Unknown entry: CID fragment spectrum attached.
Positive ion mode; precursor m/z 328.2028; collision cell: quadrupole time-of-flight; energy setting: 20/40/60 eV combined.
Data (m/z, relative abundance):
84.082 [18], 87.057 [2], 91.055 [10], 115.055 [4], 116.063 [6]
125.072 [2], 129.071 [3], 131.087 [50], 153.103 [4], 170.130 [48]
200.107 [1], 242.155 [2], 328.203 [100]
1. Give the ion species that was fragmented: [M+H]+
2. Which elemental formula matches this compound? C19H25N3O2
3. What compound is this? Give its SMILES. O=C(Cc1ccc2c(c1)CCC2)N1CCC(N2CCNC2=O)CC1
